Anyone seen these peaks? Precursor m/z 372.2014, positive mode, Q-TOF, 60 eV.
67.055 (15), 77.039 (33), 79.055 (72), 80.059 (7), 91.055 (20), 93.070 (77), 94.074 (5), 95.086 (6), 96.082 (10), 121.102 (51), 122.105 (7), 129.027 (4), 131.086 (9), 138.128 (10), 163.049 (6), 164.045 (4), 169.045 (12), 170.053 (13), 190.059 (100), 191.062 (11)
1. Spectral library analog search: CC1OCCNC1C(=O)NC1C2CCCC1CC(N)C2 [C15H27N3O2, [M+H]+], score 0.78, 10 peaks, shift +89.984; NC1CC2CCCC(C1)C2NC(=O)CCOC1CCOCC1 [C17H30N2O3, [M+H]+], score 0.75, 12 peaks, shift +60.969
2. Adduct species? [M+H]+
3. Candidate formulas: C18H29NO7 (-0.8 ppm), C17H24F3N5O (+2.2 ppm), C17H32F3NS2 (+3.5 ppm), C18H30ClN3O3 (-9.3 ppm); 48 CHNOPSFCl formulas within 10 ppm
4. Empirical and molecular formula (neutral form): C17H24F3N5O
5. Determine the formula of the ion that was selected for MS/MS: C17H25F3N5O+
6. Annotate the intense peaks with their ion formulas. 190.059 C7H7F3N3+, 121.102 C9H13+, 96.082 C6H10N+, 93.070 C7H9+, 91.055 C7H7+, 79.055 C6H7+, 77.039 C6H5+, 67.055 C5H7+
7. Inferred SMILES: NC1C2CCCC1CC(C(=O)NCCNc1nccc(C(F)(F)F)n1)C2
